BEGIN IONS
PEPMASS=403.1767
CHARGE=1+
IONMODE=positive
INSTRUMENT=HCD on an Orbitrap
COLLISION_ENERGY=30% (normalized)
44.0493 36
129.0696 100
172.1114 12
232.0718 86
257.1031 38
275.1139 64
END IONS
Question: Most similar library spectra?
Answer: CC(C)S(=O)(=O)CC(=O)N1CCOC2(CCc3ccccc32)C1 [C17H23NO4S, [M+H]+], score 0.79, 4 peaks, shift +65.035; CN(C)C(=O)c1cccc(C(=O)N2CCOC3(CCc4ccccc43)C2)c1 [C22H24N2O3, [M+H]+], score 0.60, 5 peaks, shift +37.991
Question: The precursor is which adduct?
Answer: [M+H]+
Question: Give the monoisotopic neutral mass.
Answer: 402.1692
Question: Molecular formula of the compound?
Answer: C23H22N4O3
Question: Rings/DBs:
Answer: 15
Question: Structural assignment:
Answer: NC(=O)c1cc(C(=O)N2CCOC3(CCc4ccccc43)C2)nn1-c1ccccc1
